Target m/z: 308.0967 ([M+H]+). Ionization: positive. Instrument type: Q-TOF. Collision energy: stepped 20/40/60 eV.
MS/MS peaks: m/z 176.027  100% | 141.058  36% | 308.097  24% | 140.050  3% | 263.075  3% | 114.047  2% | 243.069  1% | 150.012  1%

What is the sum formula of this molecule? C15H15ClFN3O. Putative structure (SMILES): NC(=O)C1CC(F)CN1Cc1ccc(Cl)c2cccnc12.
